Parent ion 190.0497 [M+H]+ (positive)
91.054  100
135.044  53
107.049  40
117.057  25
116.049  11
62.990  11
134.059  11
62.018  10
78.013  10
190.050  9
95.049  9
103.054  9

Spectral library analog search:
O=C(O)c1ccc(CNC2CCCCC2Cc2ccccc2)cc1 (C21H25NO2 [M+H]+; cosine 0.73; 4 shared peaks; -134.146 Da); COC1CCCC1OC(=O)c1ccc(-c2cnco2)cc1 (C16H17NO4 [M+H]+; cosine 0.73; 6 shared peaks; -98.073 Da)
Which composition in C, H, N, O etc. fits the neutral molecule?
C10H7NO3
Peak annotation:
117.057 C8H7N+; 116.049 C8H6N+; 107.049 C7H7O+; 95.049 C6H7O+
Which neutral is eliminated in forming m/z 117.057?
C2HO3
MS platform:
Orbitrap ID-X
Collision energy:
NCE 45%
